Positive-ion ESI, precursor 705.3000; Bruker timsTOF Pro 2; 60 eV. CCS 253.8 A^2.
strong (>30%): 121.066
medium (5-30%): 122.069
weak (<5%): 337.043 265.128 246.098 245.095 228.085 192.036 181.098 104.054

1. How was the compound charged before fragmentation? [2M+H]+
2. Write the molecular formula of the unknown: C17H24N2O4S
3. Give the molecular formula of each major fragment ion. 181.098 C9H13N2O2+; 121.066 C8H9O+
4. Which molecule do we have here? N-(1-methanesulfinylpropan-2-yl)-1-[(4-methoxyphenyl)methyl]-5-oxopyrrolidine-3-carboxamide
5. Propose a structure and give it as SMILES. COc1ccc(CN2CC(C(=O)NC(C)CS(C)=O)CC2=O)cc1
